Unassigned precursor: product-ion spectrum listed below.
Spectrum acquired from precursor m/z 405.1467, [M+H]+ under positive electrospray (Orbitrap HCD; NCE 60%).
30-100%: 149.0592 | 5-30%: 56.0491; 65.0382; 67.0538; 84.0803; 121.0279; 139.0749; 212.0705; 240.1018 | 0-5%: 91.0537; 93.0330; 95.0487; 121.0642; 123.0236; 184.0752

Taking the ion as [M+H]+, the neutral mass is 405.1467 - 1.0073 = 404.1394 Da.
formula_candidates=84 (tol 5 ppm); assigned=C20H24N2O5S; error=-2.9 ppm; rdbe=10
Interpretation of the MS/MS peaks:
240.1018 C15H14NO2+, loss of C5H11NO3S
212.0705 C13H10NO2+, loss of C7H15NO3S
149.0592 C9H9O2+, loss of C11H16N2O3S
84.0803 C5H10N+, loss of C15H15NO5S
67.0538 C5H7+, loss of C15H18N2O5S
65.0382 C5H5+, loss of C15H20N2O5S
56.0491 C3H6N+, loss of C17H19NO5S
The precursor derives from 3-ethoxy-N-(4-{[(tetrahydro-2-furanylmethyl)amino]sulfonyl}phenyl)benzamide (C20H24N2O5S), SMILES CCOc1cccc(C(=O)Nc2ccc(S(=O)(=O)NCC3CCCO3)cc2)c1.
